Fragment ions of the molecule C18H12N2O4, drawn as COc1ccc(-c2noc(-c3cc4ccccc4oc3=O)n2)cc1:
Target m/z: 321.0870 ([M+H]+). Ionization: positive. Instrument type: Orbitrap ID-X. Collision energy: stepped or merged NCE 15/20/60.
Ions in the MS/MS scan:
Major (over 30%)	191.034
Moderate (5 to 30%)	89.038 [C7H5+] / 129.045 [C8H5N2+] / 145.028 [C9H5O2+] / 173.023 / 321.086 [C18H13N2O4+]
Minor (up to 5%)	91.054 [C7H7+] / 119.049 [C8H7O+]
